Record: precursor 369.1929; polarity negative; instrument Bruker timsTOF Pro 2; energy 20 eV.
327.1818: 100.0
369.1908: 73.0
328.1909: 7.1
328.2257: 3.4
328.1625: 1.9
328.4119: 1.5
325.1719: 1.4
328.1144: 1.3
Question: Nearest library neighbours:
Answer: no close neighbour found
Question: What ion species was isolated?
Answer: [M-H]-
Question: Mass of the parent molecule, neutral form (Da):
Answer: 370.2005
Question: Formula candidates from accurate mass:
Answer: C20H26N4O3 (-0.8 ppm), C12H30N6O5S (+0.9 ppm), C18H33F3S2 (+7.0 ppm), C11H31N8O2PS (-7.2 ppm); 57 CHNOPSFCl formulas within 10 ppm
Question: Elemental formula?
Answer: C20H26N4O3
Question: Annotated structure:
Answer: CC(=O)N1CC(O)CC1C(=O)NC(C)c1ccc(-n2nc(C)cc2C)cc1
